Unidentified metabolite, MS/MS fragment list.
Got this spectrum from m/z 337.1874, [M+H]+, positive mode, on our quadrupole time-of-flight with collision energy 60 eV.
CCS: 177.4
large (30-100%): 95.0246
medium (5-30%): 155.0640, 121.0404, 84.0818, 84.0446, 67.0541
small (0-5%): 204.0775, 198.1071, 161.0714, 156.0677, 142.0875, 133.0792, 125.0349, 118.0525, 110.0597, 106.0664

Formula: C16H24N4O4
Rdbe: 7
Smiles: CC1CN(C(=O)N2CCC(n3ccc(C(=O)O)n3)CC2)CC(C)O1
